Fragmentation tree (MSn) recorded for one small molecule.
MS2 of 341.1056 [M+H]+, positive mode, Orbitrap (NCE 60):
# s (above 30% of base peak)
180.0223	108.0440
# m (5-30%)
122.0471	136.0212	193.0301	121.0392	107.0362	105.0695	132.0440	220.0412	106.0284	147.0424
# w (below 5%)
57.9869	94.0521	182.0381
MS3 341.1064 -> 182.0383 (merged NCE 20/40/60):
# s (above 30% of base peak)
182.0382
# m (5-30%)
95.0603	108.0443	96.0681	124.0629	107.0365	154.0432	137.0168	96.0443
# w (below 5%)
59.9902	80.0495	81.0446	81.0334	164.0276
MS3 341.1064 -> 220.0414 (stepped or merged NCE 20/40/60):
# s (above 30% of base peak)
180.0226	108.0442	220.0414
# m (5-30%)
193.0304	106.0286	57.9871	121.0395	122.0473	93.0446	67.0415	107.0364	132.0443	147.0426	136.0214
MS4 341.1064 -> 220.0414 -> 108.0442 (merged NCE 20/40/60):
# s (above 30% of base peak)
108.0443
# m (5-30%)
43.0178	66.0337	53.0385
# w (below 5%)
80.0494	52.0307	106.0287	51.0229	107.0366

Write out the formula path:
C17H17N4O2S+ -(C8H9O)-> C9H8N4OS+
1. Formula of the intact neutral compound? C17H16N4O2S
2. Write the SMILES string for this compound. Cc1ccc(OCc2nn3c(-c4ccoc4C)nnc3s2)cc1C
